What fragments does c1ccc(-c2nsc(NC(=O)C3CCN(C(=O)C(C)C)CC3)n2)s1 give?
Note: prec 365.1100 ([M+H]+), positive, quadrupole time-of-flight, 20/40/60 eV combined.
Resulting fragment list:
365.110 | 100 (C16H21N4O2S2+); 112.076 | 86 (C6H10NO+); 184.001 | 63 (C6H6N3S2+); 295.068 | 32 (C12H15N4OS2+); 141.979 | 29; 84.081 | 20 (C5H10N+); 182.119 | 5 (C10H16NO2+); 94.066 | 5 (C6H8N+)
